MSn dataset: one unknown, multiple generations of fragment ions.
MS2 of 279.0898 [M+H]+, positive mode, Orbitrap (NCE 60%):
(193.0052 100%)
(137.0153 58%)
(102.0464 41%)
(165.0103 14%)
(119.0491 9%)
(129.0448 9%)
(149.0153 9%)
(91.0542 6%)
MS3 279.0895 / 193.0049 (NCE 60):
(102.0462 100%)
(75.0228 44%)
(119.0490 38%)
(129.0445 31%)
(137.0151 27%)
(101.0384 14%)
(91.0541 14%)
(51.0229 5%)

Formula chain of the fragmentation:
C14H16ClN2O2+, minus C4H10N2 gives C10H6ClO2+
MolecularFormula:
C14H15ClN2O2
Suggested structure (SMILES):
Cc1c(C(=O)N2CCNCC2)oc2c(Cl)cccc12
